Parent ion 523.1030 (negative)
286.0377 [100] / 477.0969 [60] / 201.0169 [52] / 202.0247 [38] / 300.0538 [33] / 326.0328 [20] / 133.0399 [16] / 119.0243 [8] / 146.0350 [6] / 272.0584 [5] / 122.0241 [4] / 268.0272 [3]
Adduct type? [M+HCOO]-
Proposed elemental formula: C24H19ClN4O5
Give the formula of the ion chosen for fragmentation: C25H20ClN4O7-
Exercise: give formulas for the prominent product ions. 477.0969 C24H18ClN4O5-; 326.0328 C16H9ClN3O3-; 300.0538 C15H11ClN3O2-; 286.0377 C14H9ClN3O2-; 272.0584 C14H11ClN3O-
Can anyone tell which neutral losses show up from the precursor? CH2O2 (formic acid from the adduct) to 477.0969
Molecular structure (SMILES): O=C(Cn1c(=O)n(Cc2ccc(Cl)cc2)c(=O)c2ncccc21)Nc1ccc2c(c1)OCCO2
Instrument: Orbitrap ID-X
Energy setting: merged NCE 15/20/60
